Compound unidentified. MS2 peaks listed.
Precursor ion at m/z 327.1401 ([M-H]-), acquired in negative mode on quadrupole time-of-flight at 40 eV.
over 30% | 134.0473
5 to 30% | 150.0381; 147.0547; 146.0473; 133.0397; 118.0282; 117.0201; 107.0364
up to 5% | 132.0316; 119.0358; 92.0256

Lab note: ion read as [M-H]-, so M = 327.1401 + 1.0073 = 328.1474 Da.
Taking C16H20N6S from the 47 candidates at 10 ppm (+1.1 ppm error, RDBE 10).
Taking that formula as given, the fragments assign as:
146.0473 C6H4N5-, loss of C10H15NS
134.0473 C5H4N5-, loss of C11H15NS; deprotonated adenine
133.0397 C5H3N5-, loss of C11H16NS
118.0282 C5H2N4-, loss of C11H17N2S
117.0201 C5HN4-, loss of C11H18N2S
Substructures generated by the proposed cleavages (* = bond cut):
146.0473 *CNc1ncnc2nc[nH]c12
134.0473 *Nc1ncnc2nc[nH]c12
133.0397 *Nc1ncnc2nc[nH]c12
118.0282 *c1ncnc2nc[nH]c12
Best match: CSc1ccc(C(CNc2ncnc3nc[nH]c23)N(C)C)cc1 [C16H20N6S]
